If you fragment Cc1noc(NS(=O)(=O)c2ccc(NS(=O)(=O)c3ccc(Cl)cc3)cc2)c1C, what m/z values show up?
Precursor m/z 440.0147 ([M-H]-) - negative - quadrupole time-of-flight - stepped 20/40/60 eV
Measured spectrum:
strong (>30%): 264.9978 440.0151 [C17H15ClN3O5S2-]
medium (5-30%): 174.9628 [C6H4ClO2S-] 328.9592
weak (<5%): 111.0015 200.0270 201.0349 280.9923
